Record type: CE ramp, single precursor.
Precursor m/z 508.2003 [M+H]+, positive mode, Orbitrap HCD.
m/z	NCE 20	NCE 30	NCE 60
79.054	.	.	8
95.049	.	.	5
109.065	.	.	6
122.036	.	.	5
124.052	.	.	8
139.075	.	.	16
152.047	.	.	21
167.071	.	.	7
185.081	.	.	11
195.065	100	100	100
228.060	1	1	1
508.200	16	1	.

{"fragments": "195.065 C10H11O4+, 152.047 C8H8O3+, 139.075 C8H11O2+", "formula": "C26H29N5O4S", "smiles": "COc1cc(C(=O)Nc2ccccc2-c2cn3c(CN4CCNCC4)csc3n2)cc(OC)c1OC"}
